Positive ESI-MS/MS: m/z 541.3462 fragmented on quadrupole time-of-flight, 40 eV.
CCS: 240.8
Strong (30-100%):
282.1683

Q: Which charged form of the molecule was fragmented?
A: [2M+Na]+
Q: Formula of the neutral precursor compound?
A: C13H25NO4
